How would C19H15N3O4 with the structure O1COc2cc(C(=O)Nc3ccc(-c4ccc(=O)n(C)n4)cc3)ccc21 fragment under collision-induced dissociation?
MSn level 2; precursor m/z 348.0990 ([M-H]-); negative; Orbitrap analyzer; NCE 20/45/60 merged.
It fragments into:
348.0987:1000 C19H14N3O4-, 320.1032:113 C18H14N3O3-
318.0880:35 C18H12N3O3-, 226.0618:47 C12H8N3O2-
200.0819:93 C11H10N3O-, 121.0288:78 C7H5O2-
93.0339:245 C6H5O-, 91.0182:85 C6H3O-
41.9980:92 CNO-
